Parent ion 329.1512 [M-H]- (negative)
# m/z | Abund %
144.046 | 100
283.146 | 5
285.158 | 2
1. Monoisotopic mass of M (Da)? 330.1580
2. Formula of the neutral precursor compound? C18H22N2O4
3. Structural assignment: c1ncc(-c2cccc(C(=O)NCC(CC(=O)O)CC(C)C)c2)o1
4. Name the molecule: (3S)-5-methyl-3-({[3-(1,3-oxazol-5-yl)phenyl]formamido}methyl)hexanoic acid
5. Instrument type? Bruker timsTOF Pro 2
6. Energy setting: 40 eV
7. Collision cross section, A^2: 184.5
